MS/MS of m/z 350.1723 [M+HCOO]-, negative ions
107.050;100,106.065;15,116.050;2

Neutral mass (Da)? 305.1739. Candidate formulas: C16H23N3O3 (+0.5 ppm), C13H24FN3O4 (-3.2 ppm), C11H24ClN7O (+3.3 ppm), C11H23F4N3O2 (+4.8 ppm), C12H19N9O (+9.3 ppm); 15 CHNOPSFCl formulas within 10 ppm. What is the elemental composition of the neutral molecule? C16H23N3O3. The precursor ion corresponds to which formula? C17H24N3O5-. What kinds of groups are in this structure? amide; urea; benzene ring. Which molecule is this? 3-methyl-1-{1-[2-(2-methylphenoxy)butanoyl]azetidin-3-yl}urea. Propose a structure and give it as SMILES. CCC(Oc1ccccc1C)C(=O)N1CC(NC(=O)NC)C1. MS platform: Bruker timsTOF Pro 2. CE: 60 eV. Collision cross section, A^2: 189.4.
